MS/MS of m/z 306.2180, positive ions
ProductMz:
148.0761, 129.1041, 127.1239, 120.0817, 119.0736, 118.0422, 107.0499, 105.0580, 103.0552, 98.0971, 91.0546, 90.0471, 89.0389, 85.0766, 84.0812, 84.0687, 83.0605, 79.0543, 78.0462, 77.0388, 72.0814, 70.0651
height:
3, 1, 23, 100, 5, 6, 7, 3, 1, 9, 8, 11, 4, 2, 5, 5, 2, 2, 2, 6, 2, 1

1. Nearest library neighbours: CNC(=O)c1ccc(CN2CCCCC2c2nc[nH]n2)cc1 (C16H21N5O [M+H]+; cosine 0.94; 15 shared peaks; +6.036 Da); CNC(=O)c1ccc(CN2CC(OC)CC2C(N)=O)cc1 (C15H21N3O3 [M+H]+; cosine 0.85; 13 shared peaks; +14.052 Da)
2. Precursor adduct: [M+H]+
3. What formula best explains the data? C17H27N3O2
4. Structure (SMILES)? CCC(CO)N1CCN(Cc2ccc(C(=O)NC)cc2)CC1
5. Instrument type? Bruker timsTOF Pro 2
6. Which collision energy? 60 eV
7. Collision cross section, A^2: 182.7
